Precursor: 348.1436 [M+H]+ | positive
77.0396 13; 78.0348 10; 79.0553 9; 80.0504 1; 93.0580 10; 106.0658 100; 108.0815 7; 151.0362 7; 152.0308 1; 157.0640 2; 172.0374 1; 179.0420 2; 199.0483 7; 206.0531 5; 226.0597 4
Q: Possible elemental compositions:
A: C17H16F3N5 (+1.6 ppm), C11H27ClFN5S2 (-5.0 ppm), C9H26ClN7OS2 (+9.9 ppm); 67 CHNOPSFCl formulas within 10 ppm
Q: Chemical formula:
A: C17H16F3N5
Q: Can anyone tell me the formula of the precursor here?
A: C17H17F3N5+
Q: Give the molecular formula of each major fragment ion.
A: 226.0597 C10H7F3N3+, 206.0531 C10H6F2N3+, 108.0815 C7H10N+, 106.0658 C7H8N+, 79.0553 C6H7+, 78.0348 C5H4N+, 77.0396 C6H5+
Q: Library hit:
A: [(2-methylpyridin-3-yl)methyl][(4H-1,2,4-triazol-3-yl)[3-(trifluoromethyl)phenyl]methyl]amine
Q: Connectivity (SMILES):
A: Cc1ncccc1CNC(c1cccc(C(F)(F)F)c1)c1nnc[nH]1
Q: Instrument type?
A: Bruker timsTOF Pro 2
Q: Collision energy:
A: 60 eV
Q: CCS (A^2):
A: 171.8
